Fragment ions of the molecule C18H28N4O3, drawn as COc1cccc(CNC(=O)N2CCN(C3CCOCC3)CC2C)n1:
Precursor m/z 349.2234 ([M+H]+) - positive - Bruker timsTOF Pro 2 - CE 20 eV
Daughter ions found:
strong (>30%): 165.067 [C8H9N2O2+] 185.165 [C10H21N2O+]
medium (5-30%): 122.060 [C7H8NO+]
weak (<5%): 349.224 [C18H29N4O3+]
